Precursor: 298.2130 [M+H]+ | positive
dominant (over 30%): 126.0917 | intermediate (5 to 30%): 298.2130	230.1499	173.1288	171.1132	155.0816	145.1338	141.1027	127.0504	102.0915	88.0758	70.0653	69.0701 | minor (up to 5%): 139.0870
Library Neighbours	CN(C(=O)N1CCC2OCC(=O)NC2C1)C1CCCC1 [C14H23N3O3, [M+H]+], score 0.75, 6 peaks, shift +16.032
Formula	C15H27N3O3
Fragments	173.1288 C8H17N2O2+, 171.1132 C8H15N2O2+, 126.0917 C7H12NO+
Groups	lactam, methoxy, urea
Smiles	COCCN1CCCN(C(=O)N(C)C2CCCC2)CC1=O
Instrument	Bruker timsTOF Pro 2
Collision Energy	stepped 20/40/60 eV
Ccs	167.2
